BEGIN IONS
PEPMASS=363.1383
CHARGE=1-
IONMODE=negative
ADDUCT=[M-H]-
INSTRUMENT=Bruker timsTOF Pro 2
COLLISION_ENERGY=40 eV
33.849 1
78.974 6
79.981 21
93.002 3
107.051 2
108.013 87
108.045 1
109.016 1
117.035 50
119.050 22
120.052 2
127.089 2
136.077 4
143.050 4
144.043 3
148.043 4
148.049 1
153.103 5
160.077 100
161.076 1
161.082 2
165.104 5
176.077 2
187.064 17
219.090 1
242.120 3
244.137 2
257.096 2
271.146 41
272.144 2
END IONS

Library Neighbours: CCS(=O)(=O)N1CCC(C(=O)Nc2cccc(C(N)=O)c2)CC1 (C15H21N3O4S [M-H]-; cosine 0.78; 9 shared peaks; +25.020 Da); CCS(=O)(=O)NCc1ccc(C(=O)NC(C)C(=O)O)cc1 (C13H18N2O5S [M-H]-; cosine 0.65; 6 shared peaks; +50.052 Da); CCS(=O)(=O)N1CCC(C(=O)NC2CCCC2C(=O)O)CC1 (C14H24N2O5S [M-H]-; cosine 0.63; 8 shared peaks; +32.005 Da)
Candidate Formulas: C18H24N2O4S (-0.3 ppm), C15H28ClF3O2S (+1.4 ppm), C14H28F3O3PS (+1.9 ppm), C9H23F3N8S2 (+4.6 ppm); 87 CHNOPSFCl formulas within 10 ppm
Formula: C18H24N2O4S
Precursor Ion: C18H23N2O4S-
Fragments: 271.146 C16H19N2O2-; 187.064 C11H9NO2-; 160.077 C10H10NO-; 119.050 C8H7O-; 117.035 C8H5O-; 108.013 C2H6NO2S-; 79.981 H2NO2S-; 78.974 HNO2S-
Smiles: CCS(=O)(=O)N1CCC(C(=O)NC(C)c2cc3ccccc3o2)CC1
